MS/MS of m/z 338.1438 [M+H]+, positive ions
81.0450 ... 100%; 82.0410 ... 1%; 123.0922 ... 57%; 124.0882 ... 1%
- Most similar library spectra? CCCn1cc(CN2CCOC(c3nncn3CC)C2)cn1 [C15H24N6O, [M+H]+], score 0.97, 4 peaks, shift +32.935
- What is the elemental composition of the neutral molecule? C17H21ClFN3O
- PRECURSOR_FORMULA: C17H22ClFN3O+
- Main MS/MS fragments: 123.0922 C7H11N2+; 81.0450 C4H5N2+
- For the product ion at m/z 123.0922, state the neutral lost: C10H11ClFNO
- Identify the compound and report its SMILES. CC(C)n1cc(CN2CCOC(c3ccc(F)c(Cl)c3)C2)cn1
- Which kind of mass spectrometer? Bruker timsTOF Pro 2
- Which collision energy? 40 eV
- Collision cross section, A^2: 186.0
